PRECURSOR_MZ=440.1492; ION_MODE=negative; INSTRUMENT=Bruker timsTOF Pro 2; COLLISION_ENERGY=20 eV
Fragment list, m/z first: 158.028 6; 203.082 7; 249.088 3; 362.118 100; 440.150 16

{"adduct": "[M+HCOO]-", "formula": "C18H25N3O5S", "fragments": "362.118 C17H20N3O4S-; 203.082 C11H11N2O2-; 158.028 C6H8NO2S-", "smiles": "C1C2C(OC)CS(=O)(=O)C2CN1C(=O)NCCc1cccc(C(=O)NC)c1"}
